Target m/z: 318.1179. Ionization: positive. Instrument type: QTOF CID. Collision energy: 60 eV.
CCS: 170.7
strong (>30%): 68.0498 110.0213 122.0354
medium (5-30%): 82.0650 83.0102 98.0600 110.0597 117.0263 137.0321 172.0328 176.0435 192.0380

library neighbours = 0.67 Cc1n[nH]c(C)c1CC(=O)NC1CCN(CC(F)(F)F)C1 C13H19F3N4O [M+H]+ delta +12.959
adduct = [M+H]+
neutral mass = 317.1100
formula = C12H14F3N5O2
fragments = 192.0380 C6H5F3N3O+; 122.0354 C5H4N3O+; 98.0600 C5H8NO+; 82.0650 C5H8N+; 68.0498 C4H6N+
smiles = Cc1noc(C)c1CNC(=O)Nc1cnn(CC(F)(F)F)c1
